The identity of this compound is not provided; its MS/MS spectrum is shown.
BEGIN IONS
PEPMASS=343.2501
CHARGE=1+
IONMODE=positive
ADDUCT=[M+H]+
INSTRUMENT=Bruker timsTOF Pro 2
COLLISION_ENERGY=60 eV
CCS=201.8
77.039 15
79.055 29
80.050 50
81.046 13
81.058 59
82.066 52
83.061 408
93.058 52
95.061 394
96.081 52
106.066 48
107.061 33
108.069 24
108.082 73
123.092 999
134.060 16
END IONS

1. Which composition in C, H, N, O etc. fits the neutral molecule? C20H30N4O
2. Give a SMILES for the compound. c1(NC(C)C(C)C)cccc(C(=O)NC(C)(C)c2cnn(C)c2)c1C
